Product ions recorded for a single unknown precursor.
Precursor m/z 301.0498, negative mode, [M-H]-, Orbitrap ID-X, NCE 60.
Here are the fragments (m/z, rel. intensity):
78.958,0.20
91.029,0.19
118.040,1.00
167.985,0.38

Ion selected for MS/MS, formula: C14H10ClN4O2-
Neutral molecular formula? C14H11ClN4O2
Functional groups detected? amide, methoxy, benzene ring, imidazole, aryl chloride
Name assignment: N-(3-chloro-4-methoxyphenyl)imidazo[1,2-b]pyridazine-6-carboxamide
Propose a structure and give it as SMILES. COc1ccc(NC(=O)c2ccc3nccn3n2)cc1Cl
